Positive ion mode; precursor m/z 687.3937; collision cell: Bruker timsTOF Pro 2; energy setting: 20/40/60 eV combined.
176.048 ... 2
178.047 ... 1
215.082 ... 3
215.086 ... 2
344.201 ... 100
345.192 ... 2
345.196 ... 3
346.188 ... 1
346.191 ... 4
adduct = [2M+H]+
formula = C16H29N3O3S
groups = sulfonamide, pyrazole
smiles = Cc1nn(CC(C)C)c(C)c1S(=O)(=O)NC1CC(C)OC(C)C1
name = N-(2,6-dimethyloxan-4-yl)-3,5-dimethyl-1-(2-methylpropyl)-1H-pyrazole-4-sulfonamide
